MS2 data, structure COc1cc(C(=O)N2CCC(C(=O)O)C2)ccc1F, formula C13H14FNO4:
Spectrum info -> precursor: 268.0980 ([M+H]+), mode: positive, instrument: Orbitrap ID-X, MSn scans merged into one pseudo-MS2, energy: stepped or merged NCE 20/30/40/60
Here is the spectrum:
strong (>30%): 153.035 [C8H6FO2+]
medium (5-30%): 75.023 [C6H3+] 113.040 [C6H6FO+] 95.049 143.050 110.016 [C6H3FO+] 268.098 [C13H15FNO4+] 77.038 [C6H5+] 51.023 [C4H3+] 97.045 [C6H6F+] 74.015 [C6H2+] 82.021 [C5H3F+] 98.060 [C5H8NO+] 95.029 [C6H4F+]
weak (<5%): 57.014 65.039 [C5H5+]
